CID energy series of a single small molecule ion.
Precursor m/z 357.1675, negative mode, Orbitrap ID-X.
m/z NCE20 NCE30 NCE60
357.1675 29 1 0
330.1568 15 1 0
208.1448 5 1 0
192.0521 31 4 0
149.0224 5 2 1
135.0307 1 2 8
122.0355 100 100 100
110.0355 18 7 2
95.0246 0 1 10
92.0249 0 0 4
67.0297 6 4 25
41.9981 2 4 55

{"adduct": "[M-H]-", "fragments": "330.1568 C16H20N5O3-; 192.0521 C7H6N5O2-; 95.0246 C4H3N2O-; 67.0297 C3H3N2-; 41.9981 CNO-", "formula": "C17H22N6O3", "smiles": "O=C(Cn1ncn2nccc2c1=O)NC1CC(=O)N(C2CCCCC2)C1", "name": "N-(1-cyclohexyl-5-oxopyrrolidin-3-yl)-2-{4-oxo-4H,5H-pyrazolo[1,5-d][1,2,4]triazin-5-yl}acetamide"}
